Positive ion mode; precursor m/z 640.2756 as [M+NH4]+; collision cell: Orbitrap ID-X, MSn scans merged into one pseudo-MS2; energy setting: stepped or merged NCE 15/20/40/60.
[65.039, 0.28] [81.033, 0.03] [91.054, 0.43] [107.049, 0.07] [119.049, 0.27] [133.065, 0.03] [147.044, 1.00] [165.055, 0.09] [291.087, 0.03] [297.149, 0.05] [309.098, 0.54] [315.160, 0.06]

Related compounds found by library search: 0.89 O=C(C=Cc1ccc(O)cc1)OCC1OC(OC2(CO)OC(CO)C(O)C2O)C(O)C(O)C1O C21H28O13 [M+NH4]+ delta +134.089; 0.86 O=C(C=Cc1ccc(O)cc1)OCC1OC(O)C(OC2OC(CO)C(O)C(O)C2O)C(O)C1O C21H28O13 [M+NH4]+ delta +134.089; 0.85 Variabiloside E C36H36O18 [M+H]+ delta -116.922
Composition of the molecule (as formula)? C34H38O11
The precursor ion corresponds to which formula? C34H42NO11+
Tentative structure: O=C(CCc1ccc(O)cc1)CC(CCc1ccc(O)cc1)OC1OC(COC(=O)C=Cc2ccc(O)cc2)C(O)C(O)C1O
